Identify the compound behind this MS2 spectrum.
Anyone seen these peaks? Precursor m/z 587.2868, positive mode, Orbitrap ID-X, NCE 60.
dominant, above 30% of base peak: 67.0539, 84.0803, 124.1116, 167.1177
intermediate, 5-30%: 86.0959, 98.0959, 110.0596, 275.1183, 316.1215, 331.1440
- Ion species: [M+H]+
- Neutral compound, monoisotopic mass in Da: 586.2791
- Molecular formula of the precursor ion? C33H39N4O6+
- Product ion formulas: 331.1440 C21H19N2O2+; 316.1215 C20H16N2O2+; 167.1177 C9H15N2O+; 124.1116 C8H14N+; 110.0596 C6H8NO+; 86.0959 C5H12N+; 84.0803 C5H10N+; 67.0539 C5H7+
- Annotation, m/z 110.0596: C6H8NO+
- Formula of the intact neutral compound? C33H38N4O6
- NP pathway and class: Alkaloids; Tryptophan alkaloids; Pyrroloquinoline alkaloids
- Identify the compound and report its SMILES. CCc1c2c(nc3ccc(OC(=O)N4CCC(N5CCCCC5)CC4)cc13)-c1cc3c(c(=O)n1C2)COC(=O)C3(O)CC
- Compound: irinotecan
